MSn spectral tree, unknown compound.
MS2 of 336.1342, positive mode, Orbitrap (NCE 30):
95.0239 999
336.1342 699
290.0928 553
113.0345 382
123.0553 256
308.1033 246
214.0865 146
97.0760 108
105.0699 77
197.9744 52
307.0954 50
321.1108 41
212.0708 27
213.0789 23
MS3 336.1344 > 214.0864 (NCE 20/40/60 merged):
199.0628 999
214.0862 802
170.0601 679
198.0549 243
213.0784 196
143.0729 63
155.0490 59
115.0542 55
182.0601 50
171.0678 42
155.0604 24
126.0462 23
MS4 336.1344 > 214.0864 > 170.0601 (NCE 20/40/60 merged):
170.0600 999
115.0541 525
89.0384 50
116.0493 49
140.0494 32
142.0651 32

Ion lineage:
C19H18N3O3+ -(C6H6N2O)-> C13H12NO2+ -(C2H4O)-> C11H8NO+
- State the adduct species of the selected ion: [M+H]+
- Empirical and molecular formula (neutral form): C19H17N3O3
- Annotated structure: CCn1nccc1C(=O)Nc1cc2oc3ccccc3c2cc1OC
